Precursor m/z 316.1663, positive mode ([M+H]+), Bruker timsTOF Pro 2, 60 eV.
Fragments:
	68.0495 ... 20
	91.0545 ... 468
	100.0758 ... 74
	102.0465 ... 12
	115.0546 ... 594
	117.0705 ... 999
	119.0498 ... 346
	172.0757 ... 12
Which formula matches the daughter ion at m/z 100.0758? C5H10NO+. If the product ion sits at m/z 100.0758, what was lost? C12H12N2O2. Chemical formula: C17H21N3O3. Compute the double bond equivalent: 9. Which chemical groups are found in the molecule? amide, methoxy, tertiary amine, benzene ring, pyrrolidine. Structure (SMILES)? COC1CC(C(N)=O)N(Cc2ncc(-c3ccc(C)cc3)o2)C1.
